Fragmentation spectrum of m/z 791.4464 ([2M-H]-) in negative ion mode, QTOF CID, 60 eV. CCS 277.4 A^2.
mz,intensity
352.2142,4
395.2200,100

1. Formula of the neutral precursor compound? C21H28N6O2
2. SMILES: NC(=O)c1cc(C2CCCN(C(=O)c3ccc(N4CCCCCC4)nc3)C2)[nH]n1
